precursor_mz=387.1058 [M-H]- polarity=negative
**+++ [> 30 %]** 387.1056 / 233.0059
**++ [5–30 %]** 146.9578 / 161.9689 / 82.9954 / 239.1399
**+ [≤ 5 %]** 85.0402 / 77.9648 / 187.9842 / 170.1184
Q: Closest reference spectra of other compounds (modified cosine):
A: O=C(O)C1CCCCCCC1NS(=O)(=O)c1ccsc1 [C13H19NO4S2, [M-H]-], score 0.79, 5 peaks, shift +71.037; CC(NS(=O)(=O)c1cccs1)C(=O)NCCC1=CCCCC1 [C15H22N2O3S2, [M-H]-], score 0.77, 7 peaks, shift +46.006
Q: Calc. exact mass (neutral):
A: 388.1127
Q: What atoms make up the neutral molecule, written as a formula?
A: C16H24N2O5S2
Q: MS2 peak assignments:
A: 239.1399 C12H19N2O3-; 233.0059 C7H9N2O3S2-; 161.9689 C4H4NO2S2-; 146.9578 C4H3O2S2-; 82.9954 C4H3S-
Q: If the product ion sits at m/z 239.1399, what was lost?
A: C4H4O2S2
Q: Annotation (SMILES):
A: CC(NS(=O)(=O)c1cccs1)C(=O)NC1CCCCCCC1C(=O)O
Q: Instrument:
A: Bruker timsTOF Pro 2
Q: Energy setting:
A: 20/40/60 eV combined
Q: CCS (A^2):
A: 184.8
